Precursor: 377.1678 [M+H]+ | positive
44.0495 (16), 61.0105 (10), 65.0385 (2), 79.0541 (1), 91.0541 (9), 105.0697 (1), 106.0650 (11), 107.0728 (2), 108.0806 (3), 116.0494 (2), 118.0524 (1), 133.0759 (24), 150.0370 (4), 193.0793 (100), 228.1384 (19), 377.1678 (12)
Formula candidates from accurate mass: C22H26ClFO2 (0.0 ppm), C23H24N2OS (-1.1 ppm), C17H29ClF4S (-2.5 ppm); 46 CHNOPSFCl formulas within 5 ppm
Molecular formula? C23H24N2OS
Peak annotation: 193.0793 C10H13N2S+; 150.0370 C8H8NS+; 133.0759 C8H9N2+; 108.0806 C7H10N+; 106.0650 C7H8N+; 91.0541 C7H7+
Annotated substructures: aniline nitrogen, thiol, benzene ring
What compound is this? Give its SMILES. Cc1ccccc1NC(S)=NCCOc1ccccc1Cc1ccccc1
Which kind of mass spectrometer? Orbitrap ID-X, MSn scans merged into one pseudo-MS2
Which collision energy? NCE 20/30/40/60 merged
